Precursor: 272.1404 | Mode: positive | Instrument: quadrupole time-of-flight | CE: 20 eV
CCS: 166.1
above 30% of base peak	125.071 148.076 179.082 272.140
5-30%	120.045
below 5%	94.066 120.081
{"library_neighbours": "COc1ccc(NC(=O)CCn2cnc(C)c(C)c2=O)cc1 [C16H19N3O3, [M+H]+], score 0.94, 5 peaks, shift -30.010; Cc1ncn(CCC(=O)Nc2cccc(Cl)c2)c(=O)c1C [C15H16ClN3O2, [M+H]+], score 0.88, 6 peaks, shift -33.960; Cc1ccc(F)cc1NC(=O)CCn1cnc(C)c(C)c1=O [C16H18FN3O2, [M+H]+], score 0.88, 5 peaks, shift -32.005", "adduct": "[M+H]+", "neutral_mass": "271.1321", "candidate_formulas": "C10H20F3N3S (+0.4 ppm), C13H22NO3P (-2.2 ppm), C15H17N3O2 (+3.9 ppm), C7H22ClN7S (-5.4 ppm), C10H15F2N7 (-9.5 ppm); 19 CHNOPSFCl formulas within 10 ppm", "formula": "C15H17N3O2", "fragments": "179.082 C9H11N2O2+, 148.076 C9H10NO+, 125.071 C6H9N2O+, 120.045 C7H6NO+, 94.066 C6H8N+", "smiles": "Cc1ncn(CCC(=O)Nc2ccccc2)c(=O)c1C"}
